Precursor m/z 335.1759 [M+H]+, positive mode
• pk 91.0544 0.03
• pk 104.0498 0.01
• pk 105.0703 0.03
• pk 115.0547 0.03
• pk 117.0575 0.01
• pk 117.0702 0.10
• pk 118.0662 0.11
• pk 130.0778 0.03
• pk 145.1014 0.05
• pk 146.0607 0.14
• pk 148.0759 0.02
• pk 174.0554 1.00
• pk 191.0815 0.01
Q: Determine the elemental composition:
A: C21H22N2O2
Q: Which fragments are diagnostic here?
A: 91.0544 = benzyl/tropylium
Q: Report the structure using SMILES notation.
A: Cc1ccccc1C1(CNC(=O)c2ccc3c(c2)CCC(=O)N3)CC1
Q: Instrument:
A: Bruker timsTOF Pro 2
Q: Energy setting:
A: 40 eV
Q: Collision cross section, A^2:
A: 186.4
